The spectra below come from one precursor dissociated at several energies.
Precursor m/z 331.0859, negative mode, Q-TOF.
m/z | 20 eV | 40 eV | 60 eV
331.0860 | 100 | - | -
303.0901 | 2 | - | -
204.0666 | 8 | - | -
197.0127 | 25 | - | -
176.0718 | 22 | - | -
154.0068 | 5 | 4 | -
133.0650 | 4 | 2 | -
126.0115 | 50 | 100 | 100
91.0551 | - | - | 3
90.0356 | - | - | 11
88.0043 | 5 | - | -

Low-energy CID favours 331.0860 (C17H16ClN2O3-), whereas high-energy CID favours 126.0115 (C6H5ClN-).
{"adduct": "[M-H]-", "fragments": "197.0127 C8H6ClN2O2-, 176.0718 C10H10NO2-, 126.0115 C6H5ClN-, 90.0356 C6H4N-", "formula": "C17H17ClN2O3", "smiles": "O=C(Nc1cccc(Cl)c1)C(=O)NC(CO)Cc1ccccc1"}
